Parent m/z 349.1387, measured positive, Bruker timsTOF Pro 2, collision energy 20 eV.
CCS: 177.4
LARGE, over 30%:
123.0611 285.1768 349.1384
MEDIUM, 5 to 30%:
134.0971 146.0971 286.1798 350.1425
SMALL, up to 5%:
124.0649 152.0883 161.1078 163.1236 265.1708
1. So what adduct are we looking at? [M+H]+
2. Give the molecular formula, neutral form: C18H21FN2O2S
3. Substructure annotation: sulfonamide; benzene ring; pyridine; aryl fluoride
4. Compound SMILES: Cc1ccc(CS(=O)(=O)NCC2(c3ccccn3)CCC2)c(F)c1
